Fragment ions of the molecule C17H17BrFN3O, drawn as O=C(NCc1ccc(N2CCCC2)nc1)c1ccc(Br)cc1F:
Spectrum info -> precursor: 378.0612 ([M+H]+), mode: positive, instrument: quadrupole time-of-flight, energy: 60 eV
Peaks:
s (over 30%):
92.050,106.066,107.061,119.061,133.077,161.108,200.935
m (5 to 30%):
80.050,118.066,132.069,134.097,144.069,148.088,159.093,160.099,199.951,336.016
Collision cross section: 186.9
